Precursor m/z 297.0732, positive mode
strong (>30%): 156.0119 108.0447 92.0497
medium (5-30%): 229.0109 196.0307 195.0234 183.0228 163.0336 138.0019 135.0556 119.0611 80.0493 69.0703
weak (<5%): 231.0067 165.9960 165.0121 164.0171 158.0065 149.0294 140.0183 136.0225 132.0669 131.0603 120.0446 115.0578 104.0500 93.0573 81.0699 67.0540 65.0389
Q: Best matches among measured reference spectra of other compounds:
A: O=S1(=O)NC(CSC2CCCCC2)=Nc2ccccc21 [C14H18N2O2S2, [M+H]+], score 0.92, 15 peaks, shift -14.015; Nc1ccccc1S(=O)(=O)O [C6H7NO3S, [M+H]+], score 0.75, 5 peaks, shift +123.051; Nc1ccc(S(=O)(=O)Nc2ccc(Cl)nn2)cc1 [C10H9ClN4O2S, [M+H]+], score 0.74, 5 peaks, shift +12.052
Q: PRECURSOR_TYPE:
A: [M+H]+
Q: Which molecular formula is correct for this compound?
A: C13H16N2O2S2
Q: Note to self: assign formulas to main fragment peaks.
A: 229.0109 C8H9N2O2S2+; 195.0234 C8H7N2O2S+; 183.0228 C7H7N2O2S+; 163.0336 C8H7N2S+; 156.0119 C6H6NO2S+; 138.0019 C6H4NOS+; 119.0611 C7H7N2+; 69.0703 C5H9+
Q: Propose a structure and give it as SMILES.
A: O=S1(=O)NC(CSC2CCCC2)=Nc2ccccc21
Q: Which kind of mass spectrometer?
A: Bruker timsTOF Pro 2
Q: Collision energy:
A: 40 eV
Q: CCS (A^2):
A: 165.9
